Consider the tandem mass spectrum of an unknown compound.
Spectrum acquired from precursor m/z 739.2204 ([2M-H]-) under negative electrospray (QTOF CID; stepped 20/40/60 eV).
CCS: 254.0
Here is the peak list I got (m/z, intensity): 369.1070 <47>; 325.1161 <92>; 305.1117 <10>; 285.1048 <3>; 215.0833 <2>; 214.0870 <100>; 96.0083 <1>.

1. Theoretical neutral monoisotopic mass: 370.1140
2. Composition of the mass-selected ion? C34H33F6N4O8-
3. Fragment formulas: 369.1070 C17H16F3N2O4-, 214.0870 C13H12NO2-
4. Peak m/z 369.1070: C17H16F3N2O4-
5. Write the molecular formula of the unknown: C17H17F3N2O4
6. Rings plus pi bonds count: 9
7. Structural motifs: carboxylic acid; amide; lactam; benzene ring; trifluoromethyl
8. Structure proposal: O=C(O)C1CN(C(=O)C2CC(=O)N(CC(F)(F)F)C2)Cc2ccccc21
